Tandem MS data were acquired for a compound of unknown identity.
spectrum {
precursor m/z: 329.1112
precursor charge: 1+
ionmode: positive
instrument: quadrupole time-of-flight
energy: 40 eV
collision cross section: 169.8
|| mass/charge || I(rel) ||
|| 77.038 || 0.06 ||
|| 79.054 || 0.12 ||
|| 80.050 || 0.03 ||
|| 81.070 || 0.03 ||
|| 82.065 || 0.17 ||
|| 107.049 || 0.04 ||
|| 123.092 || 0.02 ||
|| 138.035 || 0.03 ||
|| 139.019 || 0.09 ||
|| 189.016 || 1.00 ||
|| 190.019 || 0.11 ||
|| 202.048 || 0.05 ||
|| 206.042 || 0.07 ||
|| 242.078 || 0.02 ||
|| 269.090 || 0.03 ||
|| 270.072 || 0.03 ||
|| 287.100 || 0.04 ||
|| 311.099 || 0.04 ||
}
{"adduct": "[M+H]+", "fragments": "206.042 C8H7F3NO2+, 189.016 C8H4F3O2+, 139.019 C7H4FO2+, 82.065 C5H8N+, 79.054 C6H7+", "diagnostic_ions": "77.038 = phenyl", "formula": "C15H15F3N2O3", "rdbe": "8", "groups": "amide, lactam, benzene ring, pyrrolidine, aryl fluoride", "smiles": "O=C1CC2CCC(CN1)N2C(=O)c1cc(OC(F)F)ccc1F"}
